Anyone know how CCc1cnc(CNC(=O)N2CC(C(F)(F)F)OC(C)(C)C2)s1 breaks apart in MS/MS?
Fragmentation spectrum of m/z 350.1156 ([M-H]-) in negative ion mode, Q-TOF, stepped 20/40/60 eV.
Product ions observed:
Strong (above 30% of base peak): m/z 112.0770 [C6H10NO-],182.0798 [C7H11F3NO-]
Medium (5-30%): m/z 84.0254,112.0224 [C5H6NS-],167.0286 [C7H7N2OS-],350.1152 [C14H19F3N3O2S-]
Weak (below 5%): m/z 68.9956 [CF3-],94.0658 [C6H8N-]
